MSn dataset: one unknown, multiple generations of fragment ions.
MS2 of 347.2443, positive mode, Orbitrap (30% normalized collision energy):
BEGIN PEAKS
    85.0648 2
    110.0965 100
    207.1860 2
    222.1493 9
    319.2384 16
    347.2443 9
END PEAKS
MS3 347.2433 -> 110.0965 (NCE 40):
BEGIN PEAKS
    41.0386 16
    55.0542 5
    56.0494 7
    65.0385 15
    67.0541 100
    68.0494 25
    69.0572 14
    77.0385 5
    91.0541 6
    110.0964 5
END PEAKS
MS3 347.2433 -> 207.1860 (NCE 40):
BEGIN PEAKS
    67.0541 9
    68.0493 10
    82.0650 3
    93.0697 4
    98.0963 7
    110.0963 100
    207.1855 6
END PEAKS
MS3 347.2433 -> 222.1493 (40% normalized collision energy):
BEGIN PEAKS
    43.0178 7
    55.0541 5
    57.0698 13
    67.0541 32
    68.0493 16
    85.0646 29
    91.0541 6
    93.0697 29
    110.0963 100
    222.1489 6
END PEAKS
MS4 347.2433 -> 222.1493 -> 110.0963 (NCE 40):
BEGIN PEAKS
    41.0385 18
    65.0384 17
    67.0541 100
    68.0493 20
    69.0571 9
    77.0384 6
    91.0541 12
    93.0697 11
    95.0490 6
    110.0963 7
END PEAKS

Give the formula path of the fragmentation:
C19H31N4O2+ -(C12H19N3O2)-> C7H12N+
C19H31N4O2+ -(C6H11N3)-> C13H20NO2+ -(C6H8O2)-> C7H12N+
1. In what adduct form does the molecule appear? [M+H]+
2. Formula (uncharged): C19H30N4O2
3. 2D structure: CC(C)(C)c1cn(C2CC3CCC(C2)N3C(=O)C2CCOCC2)nn1
